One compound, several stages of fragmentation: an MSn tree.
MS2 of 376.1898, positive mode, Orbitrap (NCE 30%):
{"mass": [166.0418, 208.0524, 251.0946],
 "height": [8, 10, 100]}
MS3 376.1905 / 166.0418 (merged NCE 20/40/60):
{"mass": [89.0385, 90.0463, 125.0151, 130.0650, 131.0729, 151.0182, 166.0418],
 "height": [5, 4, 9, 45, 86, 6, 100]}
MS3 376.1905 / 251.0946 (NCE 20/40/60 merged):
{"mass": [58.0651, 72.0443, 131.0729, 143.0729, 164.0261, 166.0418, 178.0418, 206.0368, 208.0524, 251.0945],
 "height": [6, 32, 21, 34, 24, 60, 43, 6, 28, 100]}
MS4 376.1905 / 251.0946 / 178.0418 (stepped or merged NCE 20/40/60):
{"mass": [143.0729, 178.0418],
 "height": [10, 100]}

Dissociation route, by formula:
C19H27ClN5O+, minus C10H18N4O gives C9H9ClN+
C19H27ClN5O+, minus C6H11N3 gives C13H16ClN2O+, minus C3H7NO gives C10H9ClN+
adduct: [M+H]+
formula: C19H26ClN5O
smiles: CC(C)Cn1ncnc1CN1CC(CC(=O)N(C)C)c2cc(Cl)ccc21
